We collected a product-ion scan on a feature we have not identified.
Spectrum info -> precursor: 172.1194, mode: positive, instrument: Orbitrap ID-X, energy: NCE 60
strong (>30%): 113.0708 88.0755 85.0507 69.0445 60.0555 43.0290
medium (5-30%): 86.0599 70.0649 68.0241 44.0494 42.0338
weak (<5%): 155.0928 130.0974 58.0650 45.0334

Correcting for [M+H]+, the parent compound comes out at 172.1194 - 1.0073 = 171.1121 Da.
Candidate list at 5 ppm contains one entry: C6H13N5O (+0.7 ppm, RDBE 3).
Key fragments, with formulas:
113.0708 C5H9N2O+, loss of CH5N3
88.0755 C4H10NO+, loss of C2H4N4
69.0445 C3H5N2+, loss of C3H9N3O
60.0555 CH6N3+, loss of C5H8N2O
43.0290 CH3N2+, loss of C5H11N3O
The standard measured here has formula C6H13N5O and structure N=C(N=C(N)N)N1CCOCC1.
Likely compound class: Organic nitrogen compounds > Organonitrogen compounds > Guanidines
